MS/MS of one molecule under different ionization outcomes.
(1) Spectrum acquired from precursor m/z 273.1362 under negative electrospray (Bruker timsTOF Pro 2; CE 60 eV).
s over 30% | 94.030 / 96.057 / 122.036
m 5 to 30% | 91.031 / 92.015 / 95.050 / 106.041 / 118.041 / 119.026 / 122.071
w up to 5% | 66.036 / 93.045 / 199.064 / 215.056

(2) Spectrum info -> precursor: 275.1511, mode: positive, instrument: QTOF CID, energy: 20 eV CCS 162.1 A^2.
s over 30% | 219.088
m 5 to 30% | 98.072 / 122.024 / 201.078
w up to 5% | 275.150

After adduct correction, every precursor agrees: 274.1435 from 273.1362 as [M-H]-, 274.1438 from 275.1511 as [M+H]+.
formula: C14H18N4O2
fragments: from the [M-H]- precursor, 122.036 C5H4N3O-; 119.026 C6H3N2O-; 106.041 C5H4N3-; 96.057 C4H6N3-; 94.030 C5H4NO-
smiles: Cc1cc(NC(=O)c2cccnc2O)n(C(C)(C)C)n1
